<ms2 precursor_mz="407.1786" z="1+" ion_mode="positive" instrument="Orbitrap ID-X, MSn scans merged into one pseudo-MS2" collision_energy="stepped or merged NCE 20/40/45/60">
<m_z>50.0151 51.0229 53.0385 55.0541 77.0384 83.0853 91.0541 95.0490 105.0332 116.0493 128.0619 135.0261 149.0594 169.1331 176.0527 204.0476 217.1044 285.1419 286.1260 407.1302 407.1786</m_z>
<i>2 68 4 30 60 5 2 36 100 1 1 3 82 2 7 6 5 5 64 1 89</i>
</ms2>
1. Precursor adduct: [M+H]+
2. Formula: C24H26N2O2S
3. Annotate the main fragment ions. 286.1260 C17H20NOS+, 105.0332 C7H5O+, 77.0384 C6H5+
4. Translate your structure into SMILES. C(=O)(N=c1scc(-c2ccc(C3CCCCC3)cc2)n1CCO)c1ccccc1
